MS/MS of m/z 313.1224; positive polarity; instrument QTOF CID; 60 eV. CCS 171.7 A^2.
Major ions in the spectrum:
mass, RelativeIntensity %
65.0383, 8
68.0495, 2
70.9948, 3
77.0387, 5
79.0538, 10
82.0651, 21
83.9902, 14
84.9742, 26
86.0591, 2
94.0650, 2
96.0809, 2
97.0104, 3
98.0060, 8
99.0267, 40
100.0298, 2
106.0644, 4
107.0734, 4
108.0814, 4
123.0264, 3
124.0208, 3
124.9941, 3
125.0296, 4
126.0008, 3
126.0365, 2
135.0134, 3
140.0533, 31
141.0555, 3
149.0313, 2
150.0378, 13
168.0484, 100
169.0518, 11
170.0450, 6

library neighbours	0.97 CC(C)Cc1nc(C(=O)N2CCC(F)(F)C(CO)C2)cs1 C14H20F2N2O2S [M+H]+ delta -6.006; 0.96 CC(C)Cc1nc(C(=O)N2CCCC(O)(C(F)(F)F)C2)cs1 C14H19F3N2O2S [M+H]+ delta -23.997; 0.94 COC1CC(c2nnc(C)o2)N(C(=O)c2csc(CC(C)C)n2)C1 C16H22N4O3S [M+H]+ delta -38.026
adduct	[M+H]+
formula	C14H20N2O4S
fragments	168.0484 C8H10NOS+; 140.0533 C7H10NS+; 82.0651 C5H8N+
smiles	CC(C)Cc1nc(C(=O)N2CCOC(CC(=O)O)C2)cs1
